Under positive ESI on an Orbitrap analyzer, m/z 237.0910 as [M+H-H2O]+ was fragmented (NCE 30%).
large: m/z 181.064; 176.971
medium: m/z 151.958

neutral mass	254.0943
candidate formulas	C16H14O3 (0.0 ppm), C11H17F3OS (-3.7 ppm), C10H15N4O2P (+4.0 ppm); 13 CHNOPSFCl formulas within 5 ppm
formula	C16H14O3
fragments	181.064 C13H9O+
class	Carbonyl compounds
smiles	O=C(O)CCC(=O)c1ccc(-c2ccccc2)cc1
name	fenbufen
